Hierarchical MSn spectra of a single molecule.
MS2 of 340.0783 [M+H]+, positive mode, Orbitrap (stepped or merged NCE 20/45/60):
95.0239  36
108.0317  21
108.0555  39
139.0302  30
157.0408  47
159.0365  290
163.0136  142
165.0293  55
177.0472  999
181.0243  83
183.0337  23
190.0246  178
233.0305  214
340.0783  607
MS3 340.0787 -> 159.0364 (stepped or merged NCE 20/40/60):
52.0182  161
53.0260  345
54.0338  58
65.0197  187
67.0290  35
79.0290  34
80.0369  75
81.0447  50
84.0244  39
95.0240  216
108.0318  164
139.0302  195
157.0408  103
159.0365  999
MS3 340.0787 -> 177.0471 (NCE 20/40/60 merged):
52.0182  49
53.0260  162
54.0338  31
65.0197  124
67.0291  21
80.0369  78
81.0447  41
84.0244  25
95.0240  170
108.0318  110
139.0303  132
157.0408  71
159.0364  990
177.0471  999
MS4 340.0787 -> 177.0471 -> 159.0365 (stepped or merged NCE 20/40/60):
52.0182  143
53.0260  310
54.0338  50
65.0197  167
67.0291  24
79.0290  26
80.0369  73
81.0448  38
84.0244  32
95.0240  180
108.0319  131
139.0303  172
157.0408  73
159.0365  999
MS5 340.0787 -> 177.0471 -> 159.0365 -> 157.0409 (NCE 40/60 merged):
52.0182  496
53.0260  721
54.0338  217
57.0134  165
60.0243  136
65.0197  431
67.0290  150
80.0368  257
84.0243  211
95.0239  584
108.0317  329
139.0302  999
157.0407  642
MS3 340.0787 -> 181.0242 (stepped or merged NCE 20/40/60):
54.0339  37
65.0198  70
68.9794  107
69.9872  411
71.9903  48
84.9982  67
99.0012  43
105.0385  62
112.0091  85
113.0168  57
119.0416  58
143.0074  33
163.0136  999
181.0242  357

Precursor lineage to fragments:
C12H12F2N7OS+ -(C6H7N5S)-> C6H5F2N2O+
Formula	C12H11F2N7OS
Smiles	Cn1cc(-c2nsc(NC(=O)c3ccn(CC(F)F)n3)n2)cn1
